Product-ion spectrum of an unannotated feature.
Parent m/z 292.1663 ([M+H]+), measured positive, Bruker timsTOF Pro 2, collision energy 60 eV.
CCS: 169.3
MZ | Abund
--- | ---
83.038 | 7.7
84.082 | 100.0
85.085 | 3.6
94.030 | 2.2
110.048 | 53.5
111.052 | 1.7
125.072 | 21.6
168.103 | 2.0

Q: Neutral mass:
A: 291.1583
Q: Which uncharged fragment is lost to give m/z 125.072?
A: C9H13NO2
Q: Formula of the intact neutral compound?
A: C15H21N3O3
Q: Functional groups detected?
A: amide; methoxy; pyridine; piperidine
Q: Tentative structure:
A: CCC(=O)N1CCCCC1C(=O)Nc1cnccc1OC
Q: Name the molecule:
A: N-(4-methoxypyridin-3-yl)-1-propanoylpiperidine-2-carboxamide
